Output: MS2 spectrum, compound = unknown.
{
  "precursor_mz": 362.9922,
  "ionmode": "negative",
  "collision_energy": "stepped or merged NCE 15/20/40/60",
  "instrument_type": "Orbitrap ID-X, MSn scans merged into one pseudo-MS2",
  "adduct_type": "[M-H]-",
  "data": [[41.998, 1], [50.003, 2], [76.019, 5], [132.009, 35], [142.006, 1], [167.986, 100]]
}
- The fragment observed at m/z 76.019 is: C5H2N-
- Product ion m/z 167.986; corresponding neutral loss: C7H5ClF3N
- What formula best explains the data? C14H9Cl2F3N2O2
- Sum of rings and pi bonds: 9
- What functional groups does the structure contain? phenol, urea, benzene ring, trifluoromethyl, aryl chloride
- Best-matching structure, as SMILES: O=C(Nc1cc(Cl)ccc1O)Nc1cc(C(F)(F)F)ccc1Cl
